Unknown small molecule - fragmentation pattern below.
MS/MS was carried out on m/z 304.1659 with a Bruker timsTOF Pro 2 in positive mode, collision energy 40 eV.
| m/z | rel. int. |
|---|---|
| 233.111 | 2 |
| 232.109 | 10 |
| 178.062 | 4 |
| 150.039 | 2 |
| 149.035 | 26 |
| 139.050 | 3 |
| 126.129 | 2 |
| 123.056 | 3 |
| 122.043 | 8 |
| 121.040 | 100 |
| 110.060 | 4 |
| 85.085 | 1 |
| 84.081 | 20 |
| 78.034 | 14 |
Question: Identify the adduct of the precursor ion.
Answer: [M+H]+
Question: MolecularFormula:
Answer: C16H21N3O3
Question: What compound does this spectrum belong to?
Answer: 6-[3-(cyclopropylmethoxy)piperidine-1-carbonyl]pyridine-3-carboxamide
Question: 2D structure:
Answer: NC(=O)c1ccc(C(=O)N2CCCC(OCC3CC3)C2)nc1
